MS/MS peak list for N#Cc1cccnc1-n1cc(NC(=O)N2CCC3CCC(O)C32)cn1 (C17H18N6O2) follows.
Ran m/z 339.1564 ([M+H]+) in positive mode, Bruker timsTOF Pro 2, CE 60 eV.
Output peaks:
{"mzs": [68.0497,69.0576,76.0184,77.0390,79.0545,81.0700,82.0651,91.0546,93.0698,103.0294,108.0812,110.0969,126.0916,130.0406,132.0563,141.0459,157.0511,169.0511,185.0467,212.0573], "intensities": [0.43,0.19,0.10,0.74,0.24,0.39,0.56,0.79,0.32,0.89,0.13,1.00,0.08,0.69,0.20,0.08,0.21,0.15,0.82,0.21], "ion": ["C4H6N+","C4H7N+","C5H2N+","C6H5+","C6H7+","C6H9+","C5H8N+","C7H7+","C7H9+","C6H3N2+","C7H10N+","C7H12N+","C7H12NO+","","","","C8H5N4+","C9H5N4+","C9H5N4O+","C10H6N5O+"]}
